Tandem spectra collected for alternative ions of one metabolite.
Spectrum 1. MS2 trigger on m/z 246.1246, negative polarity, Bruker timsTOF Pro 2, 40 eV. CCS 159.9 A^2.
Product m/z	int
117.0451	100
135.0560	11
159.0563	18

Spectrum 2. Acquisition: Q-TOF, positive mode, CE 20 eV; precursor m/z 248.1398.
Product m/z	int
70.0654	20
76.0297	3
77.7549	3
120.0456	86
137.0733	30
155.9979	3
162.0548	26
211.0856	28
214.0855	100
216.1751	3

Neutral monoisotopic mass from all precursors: 247.1319 from 246.1246 as [M-H]-; 247.1325 from 248.1398 as [M+H]+.
{"formula": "C13H17N3O2", "fragments": "from the [M+H]+ precursor, 214.0855 C13H12NO2+, 162.0548 C9H8NO2+, 120.0456 C7H6NO+, 70.0654 C4H8N+", "smiles": "NC(=O)c1ccccc1NC(=O)CC1(N)CCC1"}
